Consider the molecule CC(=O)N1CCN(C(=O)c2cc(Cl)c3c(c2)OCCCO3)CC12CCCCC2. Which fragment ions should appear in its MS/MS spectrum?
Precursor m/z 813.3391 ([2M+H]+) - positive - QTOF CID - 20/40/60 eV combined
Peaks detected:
strong (>30%): 211.0161 [C10H8ClO3+] 407.1739 [C21H28ClN2O4+]
medium (5-30%): 85.0762 [C4H9N2+] 179.1554 [C11H19N2+] 313.0946 [C14H18ClN2O4+] 322.1211 [C17H21ClNO3+]
weak (<5%): 253.0737 [C12H14ClN2O2+]
